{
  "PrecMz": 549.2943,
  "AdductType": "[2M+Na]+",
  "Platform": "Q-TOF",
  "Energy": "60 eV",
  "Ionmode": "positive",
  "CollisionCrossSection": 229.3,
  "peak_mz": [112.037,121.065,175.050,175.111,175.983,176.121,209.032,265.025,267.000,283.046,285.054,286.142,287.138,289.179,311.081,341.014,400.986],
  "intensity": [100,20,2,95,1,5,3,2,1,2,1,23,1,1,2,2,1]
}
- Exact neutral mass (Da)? 263.1521
- Best-matching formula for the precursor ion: C30H42N2NaO6+
- Give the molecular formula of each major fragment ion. 286.142 C15H21NNaO3+; 176.121 C12H16O+; 175.111 C12H15O+; 121.065 C8H9O+; 112.037 C3H7NNaO2+
- Fragment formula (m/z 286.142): C15H21NNaO3+
- Empirical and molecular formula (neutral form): C15H21NO3
- What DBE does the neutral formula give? 6
- What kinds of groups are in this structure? amide, methoxy, benzene ring
- Structure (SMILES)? COCC(=O)NC1(c2ccc(OC)cc2)CCCC1
